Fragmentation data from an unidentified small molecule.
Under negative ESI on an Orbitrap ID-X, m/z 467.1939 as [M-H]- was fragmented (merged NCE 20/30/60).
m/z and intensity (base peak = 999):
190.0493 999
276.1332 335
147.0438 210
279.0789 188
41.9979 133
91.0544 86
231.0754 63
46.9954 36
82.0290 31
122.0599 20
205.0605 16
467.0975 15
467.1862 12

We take [M-H]-, so the intact neutral weighs 467.1939 + 1.0073 = 468.2012 Da.
Mass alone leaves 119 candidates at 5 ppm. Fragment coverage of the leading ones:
C15H36ClF2N6O2PS -0.6 ppm, 93%
C24H28N4O6 +0.6 ppm, 93%
C17H28N10O4S -0.8 ppm, 96%
C13H32F3N8O3PS +0.8 ppm, 96%
C25H32N4OS2 -1.2 ppm, 87%
Tie-break: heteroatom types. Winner C24H28N4O6 (+0.6 ppm, RDBE 13); runner-up C17H28N10O4S needs more element kinds.
What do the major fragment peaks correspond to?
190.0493 C8H6N4O2-, loss of C16H21O4
147.0438 C7H5N3O-, loss of C17H22NO5
41.9979 CNO-, loss of C23H27N3O5; cyanate
Everything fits O=C(O)C(Cc1ccccc1)NC(=O)N1CCN(C(=O)NC(Cc2ccccc2)C(=O)O)CC1, a C24H28N4O6 molecule.
